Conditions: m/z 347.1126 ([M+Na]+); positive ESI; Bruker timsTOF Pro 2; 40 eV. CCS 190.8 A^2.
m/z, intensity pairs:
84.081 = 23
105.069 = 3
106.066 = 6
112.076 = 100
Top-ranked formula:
C16H21ClN2O3
Q: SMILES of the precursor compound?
CC(C)Oc1ccc(NC(=O)C2CCCC(=O)N2C)c(Cl)c1
Compound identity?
N-[2-chloro-4-(propan-2-yloxy)phenyl]-1-methyl-6-oxopiperidine-2-carboxamide
